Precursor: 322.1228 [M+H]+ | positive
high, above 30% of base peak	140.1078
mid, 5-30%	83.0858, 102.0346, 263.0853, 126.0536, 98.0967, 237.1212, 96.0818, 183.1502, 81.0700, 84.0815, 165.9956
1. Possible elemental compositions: C15H19N3O3S (+2.5 ppm), C20H16FNO2 (-3.1 ppm), C9H21F2N3O5S (-4.6 ppm), C12H23N3O3S2 (-8.0 ppm); 52 CHNOPSFCl formulas within 10 ppm
2. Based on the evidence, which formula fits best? C15H19N3O3S
3. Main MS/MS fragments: 263.0853 C13H15N2O2S+, 140.1078 C8H14NO+, 102.0346 C7H4N+, 98.0967 C6H12N+, 96.0818 C6H10N+, 84.0815 C5H10N+, 83.0858 C6H11+, 81.0700 C6H9+
4. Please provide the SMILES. CNC(=O)C1(NS(=O)(=O)c2ccc(C#N)cc2)CCCCC1
5. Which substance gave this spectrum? 1-(4-cyanobenzenesulfonamido)-N-methylcyclohexane-1-carboxamide
6. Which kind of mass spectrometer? Bruker timsTOF Pro 2
7. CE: 20/40/60 eV combined
8. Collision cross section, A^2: 174.7
